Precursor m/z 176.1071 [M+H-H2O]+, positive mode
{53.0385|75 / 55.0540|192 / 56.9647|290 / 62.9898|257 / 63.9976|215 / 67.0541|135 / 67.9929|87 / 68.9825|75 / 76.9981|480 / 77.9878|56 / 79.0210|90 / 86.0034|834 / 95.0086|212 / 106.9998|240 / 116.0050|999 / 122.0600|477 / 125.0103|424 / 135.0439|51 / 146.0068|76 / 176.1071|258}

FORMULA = C11H15NO2
FRAGMENTS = 122.0600 C7H8NO+; 55.0540 C4H7+; 53.0385 C4H5+
RDBE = 5
SMILES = Cc1cc(C(=O)O)c(C)n1CC1CC1
NAME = 1-(cyclopropylmethyl)-2,5-dimethyl-1H-pyrrole-3-carboxylic acid
INSTRUMENT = Orbitrap ID-X, MSn scans merged into one pseudo-MS2
COLLISION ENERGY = merged NCE 20/30/40/60
